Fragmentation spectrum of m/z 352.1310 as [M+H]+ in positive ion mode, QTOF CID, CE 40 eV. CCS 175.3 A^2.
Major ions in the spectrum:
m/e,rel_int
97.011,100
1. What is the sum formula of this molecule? C16H21N3O4S
2. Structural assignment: CC(C)c1nc(S(=O)(=O)Nc2ccc(C(C)(C)C(=O)O)cc2)c[nH]1
3. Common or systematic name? 2-methyl-2-{4-[2-(propan-2-yl)-1H-imidazole-4-sulfonamido]phenyl}propanoic acid
